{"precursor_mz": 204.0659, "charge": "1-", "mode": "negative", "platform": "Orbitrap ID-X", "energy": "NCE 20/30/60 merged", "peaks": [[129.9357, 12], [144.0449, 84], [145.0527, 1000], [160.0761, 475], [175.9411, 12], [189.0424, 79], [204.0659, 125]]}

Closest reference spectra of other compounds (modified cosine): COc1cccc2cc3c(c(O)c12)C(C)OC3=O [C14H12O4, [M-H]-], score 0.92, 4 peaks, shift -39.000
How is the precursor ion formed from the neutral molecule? [M-H]-
Best-fit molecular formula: C11H11NO3
Elucidated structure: COc1ccc2[nH]c(C)c(C(=O)O)c2c1
Which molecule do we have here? 5-Methoxy-2-methyl-1H-indole-3-carboxylic acid
